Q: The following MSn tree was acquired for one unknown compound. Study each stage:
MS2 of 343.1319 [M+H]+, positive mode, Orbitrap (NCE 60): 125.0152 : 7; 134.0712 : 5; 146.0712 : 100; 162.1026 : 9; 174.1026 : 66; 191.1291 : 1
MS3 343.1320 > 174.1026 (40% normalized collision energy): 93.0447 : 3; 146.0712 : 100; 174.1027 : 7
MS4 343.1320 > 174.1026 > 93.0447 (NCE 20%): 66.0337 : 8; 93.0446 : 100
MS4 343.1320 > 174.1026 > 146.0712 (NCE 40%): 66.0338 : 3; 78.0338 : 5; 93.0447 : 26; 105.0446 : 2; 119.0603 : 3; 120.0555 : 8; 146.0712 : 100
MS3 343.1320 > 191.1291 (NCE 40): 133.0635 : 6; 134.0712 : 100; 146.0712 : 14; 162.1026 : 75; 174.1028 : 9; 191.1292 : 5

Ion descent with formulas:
C18H20ClN4O+ -(C8H8ClNO)-> C10H12N3+ -(C2H4)-> C8H8N3+
C18H20ClN4O+ -(C8H5ClO)-> C10H15N4+
- Predicted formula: C18H19ClN4O
- Structure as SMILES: CCn1c(CCNC(=O)Cc2ccc(Cl)cc2)nc2cccnc21
- Compound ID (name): 2-(4-CHLOROPHENYL)-N-(2-{3-ETHYL-3H-IMIDAZO[4,5-B]PYRIDIN-2-YL}ETHYL)ACETAMIDE
